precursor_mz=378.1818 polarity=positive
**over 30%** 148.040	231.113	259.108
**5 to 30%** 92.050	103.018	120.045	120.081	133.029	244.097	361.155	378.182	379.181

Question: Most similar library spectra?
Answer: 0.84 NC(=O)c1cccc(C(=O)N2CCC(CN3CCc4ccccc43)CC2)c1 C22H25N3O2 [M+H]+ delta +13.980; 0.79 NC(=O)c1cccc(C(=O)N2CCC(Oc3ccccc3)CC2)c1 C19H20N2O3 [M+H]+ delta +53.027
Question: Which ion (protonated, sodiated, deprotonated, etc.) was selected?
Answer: [M+H]+
Question: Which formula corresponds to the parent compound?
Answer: C22H23N3O3
Question: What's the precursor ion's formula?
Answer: C22H24N3O3+
Question: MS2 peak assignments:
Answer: 259.108 C14H15N2O3+; 231.113 C13H15N2O2+; 148.040 C8H6NO2+; 120.045 C7H6NO+; 92.050 C6H6N+
Question: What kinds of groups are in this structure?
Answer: amide, benzene ring, piperidine
Question: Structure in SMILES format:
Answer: NC(=O)c1cccc(C(=O)N2CCC(C(=O)N3CCc4ccccc43)CC2)c1
Question: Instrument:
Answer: Bruker timsTOF Pro 2
Question: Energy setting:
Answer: 20/40/60 eV combined
Question: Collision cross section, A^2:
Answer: 194.7
